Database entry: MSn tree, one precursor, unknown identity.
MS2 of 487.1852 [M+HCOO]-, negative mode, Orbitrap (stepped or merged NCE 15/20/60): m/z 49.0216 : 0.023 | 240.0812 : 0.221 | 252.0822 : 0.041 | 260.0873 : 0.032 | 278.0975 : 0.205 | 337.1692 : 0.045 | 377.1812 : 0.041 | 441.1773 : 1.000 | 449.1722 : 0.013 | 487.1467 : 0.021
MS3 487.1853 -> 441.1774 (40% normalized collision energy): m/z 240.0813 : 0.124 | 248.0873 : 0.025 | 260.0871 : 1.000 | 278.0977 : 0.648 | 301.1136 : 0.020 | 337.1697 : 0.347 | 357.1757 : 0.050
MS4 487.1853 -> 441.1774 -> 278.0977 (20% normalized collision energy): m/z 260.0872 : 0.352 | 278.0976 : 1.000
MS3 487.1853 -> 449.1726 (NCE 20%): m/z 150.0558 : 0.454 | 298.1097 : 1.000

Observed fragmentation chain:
C26H26F3N2O4- -(CH2O2)-> C25H24F3N2O2-
C26H26F3N2O4- -(C3H2)-> C23H24F3N2O4-
- Provide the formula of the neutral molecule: C25H25F3N2O2
- Compound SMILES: CC1Cc2c([nH]c3ccccc23)C(c2c(F)cc(C=CC(=O)O)cc2F)N1CC(C)(C)F
